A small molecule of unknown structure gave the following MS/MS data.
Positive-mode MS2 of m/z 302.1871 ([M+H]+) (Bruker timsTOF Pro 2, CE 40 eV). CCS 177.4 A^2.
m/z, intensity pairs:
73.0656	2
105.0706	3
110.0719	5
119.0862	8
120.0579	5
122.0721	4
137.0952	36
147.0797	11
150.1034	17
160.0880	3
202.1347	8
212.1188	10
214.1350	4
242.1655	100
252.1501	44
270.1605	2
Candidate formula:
C17H23N3O2
Functional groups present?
amide, methoxy, benzene ring, pyrazole
SMILES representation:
COC(C)(C)C(=O)Nc1cc(CCc2ccccc2C)n[nH]1
